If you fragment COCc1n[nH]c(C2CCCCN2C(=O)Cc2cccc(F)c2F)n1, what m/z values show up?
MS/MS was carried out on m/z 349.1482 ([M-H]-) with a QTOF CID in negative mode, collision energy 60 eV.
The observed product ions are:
195.1242 100
165.1141 33
164.1073 30
163.0975 14
153.0133 13
193.1077 8
163.1044 6
127.0370 5
153.0172 5
135.0931 5
108.0523 5
112.0504 4
82.0405 4
138.0671 4
Collision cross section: 182.3
